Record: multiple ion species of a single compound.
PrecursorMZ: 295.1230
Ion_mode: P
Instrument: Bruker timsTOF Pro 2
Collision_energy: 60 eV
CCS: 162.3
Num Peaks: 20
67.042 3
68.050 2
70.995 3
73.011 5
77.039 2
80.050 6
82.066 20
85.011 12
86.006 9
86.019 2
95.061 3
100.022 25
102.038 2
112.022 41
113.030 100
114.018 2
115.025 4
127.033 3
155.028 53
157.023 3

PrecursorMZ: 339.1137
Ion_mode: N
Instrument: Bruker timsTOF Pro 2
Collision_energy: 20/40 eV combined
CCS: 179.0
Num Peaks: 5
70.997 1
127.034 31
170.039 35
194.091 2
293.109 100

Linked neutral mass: 294.1157 from 295.1230 as [M+H]+; 294.1155 from 339.1137 as [M+HCOO]-
1. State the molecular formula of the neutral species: C13H18N4O2S
2. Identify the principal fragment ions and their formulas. from the [M+HCOO]- precursor, 293.109 C13H17N4O2S-; 170.039 C6H8N3OS-; 127.034 C5H7N2S-
3. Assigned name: 1-[1-(3,5-dimethyl-1,2-oxazol-4-yl)ethyl]-3-[(4-methyl-1,3-thiazol-5-yl)methyl]urea
4. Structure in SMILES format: Cc1ncsc1CNC(=O)NC(C)c1c(C)noc1C
